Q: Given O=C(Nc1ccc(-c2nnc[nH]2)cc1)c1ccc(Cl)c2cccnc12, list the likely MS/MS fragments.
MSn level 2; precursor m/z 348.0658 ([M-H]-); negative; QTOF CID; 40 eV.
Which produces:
{"mzs": [348.064,185.046,158.060,117.047,103.043],
 "intensities": [13,46,100,3,2]}
Collision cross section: 191.6
